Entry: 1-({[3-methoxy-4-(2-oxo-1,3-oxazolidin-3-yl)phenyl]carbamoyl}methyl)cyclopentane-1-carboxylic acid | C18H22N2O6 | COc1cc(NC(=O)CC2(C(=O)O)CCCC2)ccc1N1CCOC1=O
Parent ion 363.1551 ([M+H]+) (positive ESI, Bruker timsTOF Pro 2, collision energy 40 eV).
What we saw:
83.087	13
109.066	7
135.056	15
136.064	10
137.072	15
161.036	9
162.043	10
163.087	97
165.103	23
191.082	48
207.078	100
207.114	6
209.093	35
235.072	34
243.114	5
244.120	10
251.104	10
273.160	48
275.139	30
317.150	25
